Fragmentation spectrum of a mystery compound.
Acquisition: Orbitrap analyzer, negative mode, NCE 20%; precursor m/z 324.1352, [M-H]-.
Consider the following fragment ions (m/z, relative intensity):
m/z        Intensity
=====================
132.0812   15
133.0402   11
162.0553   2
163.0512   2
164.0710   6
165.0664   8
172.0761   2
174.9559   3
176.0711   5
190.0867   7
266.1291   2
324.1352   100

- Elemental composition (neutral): C18H19N3O3
- Compound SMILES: O=C(NCc1ccccn1)C1COCC(=O)N1Cc1ccccc1
